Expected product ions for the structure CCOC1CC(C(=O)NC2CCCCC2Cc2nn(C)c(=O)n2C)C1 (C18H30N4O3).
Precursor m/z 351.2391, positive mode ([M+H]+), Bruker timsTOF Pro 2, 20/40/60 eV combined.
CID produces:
81.0708:5 98.0609:5 99.0448:8 126.0672:54 208.1456:100 225.1715:13 305.1974:33 351.2393:100
Ion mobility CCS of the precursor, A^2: 186.4
